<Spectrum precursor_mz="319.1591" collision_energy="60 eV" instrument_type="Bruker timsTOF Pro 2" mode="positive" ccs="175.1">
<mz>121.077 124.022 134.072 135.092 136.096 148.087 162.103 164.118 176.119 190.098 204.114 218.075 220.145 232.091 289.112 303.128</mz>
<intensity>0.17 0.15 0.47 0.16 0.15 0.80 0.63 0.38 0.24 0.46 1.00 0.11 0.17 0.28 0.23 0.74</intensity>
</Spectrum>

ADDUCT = [M+H]+
FORMULA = C16H22N4OS
SMILES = Cc1csc(C2CN(c3cc(C(C)(C)C)ncn3)CCO2)n1
